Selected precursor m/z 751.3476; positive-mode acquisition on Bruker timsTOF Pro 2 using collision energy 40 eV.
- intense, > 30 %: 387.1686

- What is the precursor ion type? [2M+Na]+
- Formula: C22H24N2O3
